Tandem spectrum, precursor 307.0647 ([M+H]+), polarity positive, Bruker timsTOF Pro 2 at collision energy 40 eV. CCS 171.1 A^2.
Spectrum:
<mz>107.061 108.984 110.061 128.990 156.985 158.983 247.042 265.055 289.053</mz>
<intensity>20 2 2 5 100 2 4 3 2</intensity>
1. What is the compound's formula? C15H12ClFN2O2
2. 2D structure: CC(=O)Nc1ccc(NC(=O)c2c(F)cccc2Cl)cc1
3. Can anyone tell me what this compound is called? 2-chloro-N-(4-acetamidophenyl)-6-fluorobenzamide
